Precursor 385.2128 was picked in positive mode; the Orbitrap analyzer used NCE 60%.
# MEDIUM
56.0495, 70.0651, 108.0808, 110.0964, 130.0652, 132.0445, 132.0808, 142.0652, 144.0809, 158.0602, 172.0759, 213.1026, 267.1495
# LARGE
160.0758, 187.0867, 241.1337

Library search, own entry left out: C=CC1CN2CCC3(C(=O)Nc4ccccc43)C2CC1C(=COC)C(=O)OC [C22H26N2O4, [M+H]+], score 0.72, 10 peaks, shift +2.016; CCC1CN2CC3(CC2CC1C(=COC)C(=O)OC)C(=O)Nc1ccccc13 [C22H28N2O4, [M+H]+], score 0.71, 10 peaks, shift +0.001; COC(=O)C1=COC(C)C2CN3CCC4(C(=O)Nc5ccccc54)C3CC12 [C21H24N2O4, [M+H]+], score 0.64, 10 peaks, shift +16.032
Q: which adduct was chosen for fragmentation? [M+H]+
Write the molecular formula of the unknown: C22H28N2O4
What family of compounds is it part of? Organoheterocyclic compounds / Indolizidines
Molecular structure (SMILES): c1ccc2c(c1)NC(=O)C21CCN2CC(CC)C(C(=COC)C(=O)OC)CC21
